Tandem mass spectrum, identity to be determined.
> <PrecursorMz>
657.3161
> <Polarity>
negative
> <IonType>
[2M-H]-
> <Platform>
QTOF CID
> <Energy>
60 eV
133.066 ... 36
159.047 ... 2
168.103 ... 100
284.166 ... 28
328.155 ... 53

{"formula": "C19H23NO4", "smiles": "O=C(C1CCOc2ccccc21)N1CC2CCCCC2(C(=O)O)C1", "name": "rac-(3aR,7aR)-2-(3,4-dihydro-2H-1-benzopyran-4-carbonyl)-octahydro-1H-isoindole-3a-carboxylic acid"}
